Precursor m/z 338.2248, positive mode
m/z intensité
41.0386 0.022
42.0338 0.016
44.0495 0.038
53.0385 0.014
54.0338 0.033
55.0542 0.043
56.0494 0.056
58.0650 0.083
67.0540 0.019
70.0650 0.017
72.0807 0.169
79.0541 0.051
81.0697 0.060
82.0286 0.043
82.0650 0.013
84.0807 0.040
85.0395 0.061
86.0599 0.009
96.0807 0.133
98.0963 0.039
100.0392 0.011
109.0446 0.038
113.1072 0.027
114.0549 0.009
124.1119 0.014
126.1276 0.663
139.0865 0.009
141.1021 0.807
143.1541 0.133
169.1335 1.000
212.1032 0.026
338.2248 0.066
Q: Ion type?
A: [M+H]+
Q: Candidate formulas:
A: C20H32ClNO (+0.8 ppm), C18H28FN3O2 (+2.9 ppm), C18H31N3OS (-3.7 ppm); 9 CHNOPSFCl formulas within 5 ppm
Q: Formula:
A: C18H28FN3O2
Q: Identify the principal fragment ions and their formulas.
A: 169.1335 C9H17N2O+; 141.1021 C7H13N2O+; 126.1276 C8H16N+
Q: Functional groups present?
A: alcohol; tertiary amine; urea; benzene ring; piperidine; aryl fluoride
Q: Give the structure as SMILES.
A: C1(CNC(=O)NCC(CO)c2ccc(F)cc2)CCCCN1CC
Q: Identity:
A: 3-[(1-ethylpiperidin-2-yl)methyl]-1-[2-(4-fluorophenyl)-3-hydroxypropyl]urea
Q: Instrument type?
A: Orbitrap ID-X, MSn scans merged into one pseudo-MS2
Q: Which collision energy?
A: NCE 20/30/40/60 merged
